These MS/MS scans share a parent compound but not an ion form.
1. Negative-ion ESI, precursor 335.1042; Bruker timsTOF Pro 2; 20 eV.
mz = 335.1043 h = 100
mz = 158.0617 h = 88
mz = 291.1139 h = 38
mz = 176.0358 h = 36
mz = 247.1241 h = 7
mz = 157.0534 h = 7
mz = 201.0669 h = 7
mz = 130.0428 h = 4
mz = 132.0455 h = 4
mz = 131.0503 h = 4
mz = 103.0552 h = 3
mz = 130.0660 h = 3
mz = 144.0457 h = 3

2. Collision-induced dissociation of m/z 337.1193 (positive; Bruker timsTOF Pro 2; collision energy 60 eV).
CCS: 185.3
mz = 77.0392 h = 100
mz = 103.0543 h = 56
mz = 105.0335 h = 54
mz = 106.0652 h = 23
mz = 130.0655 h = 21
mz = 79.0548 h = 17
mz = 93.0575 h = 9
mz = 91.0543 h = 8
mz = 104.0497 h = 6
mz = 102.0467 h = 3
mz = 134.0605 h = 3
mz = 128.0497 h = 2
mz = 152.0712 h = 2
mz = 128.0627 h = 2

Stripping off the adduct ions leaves 336.1115 from 335.1042 as [M-H]-; 336.1120 from 337.1193 as [M+H]+.
Question: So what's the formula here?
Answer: C19H16N2O4
Question: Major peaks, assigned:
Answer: from the [M-H]- precursor, 291.1139 C18H15N2O2-; 247.1241 C17H15N2-; 176.0358 C9H6NO3-; 158.0617 C10H8NO-; 157.0534 C10H7NO-
Question: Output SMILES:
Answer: C(=O)(O)c1cccc(NC(=O)Cc2cc(-c3ccccc3)on2)c1C
